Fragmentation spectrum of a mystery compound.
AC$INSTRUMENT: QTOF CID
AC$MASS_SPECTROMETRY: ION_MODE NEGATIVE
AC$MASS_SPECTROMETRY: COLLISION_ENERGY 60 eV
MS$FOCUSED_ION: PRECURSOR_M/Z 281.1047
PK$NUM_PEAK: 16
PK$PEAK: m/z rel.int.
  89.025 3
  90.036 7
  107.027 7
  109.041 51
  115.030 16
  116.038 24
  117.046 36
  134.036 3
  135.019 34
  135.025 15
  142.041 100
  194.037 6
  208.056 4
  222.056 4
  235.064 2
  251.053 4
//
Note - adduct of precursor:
[M-H]-
Composition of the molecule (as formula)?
C15H14N4O2
Assigned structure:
c12cccc(C(=O)Nc3cccnc3OCC)c1[nH]nc2
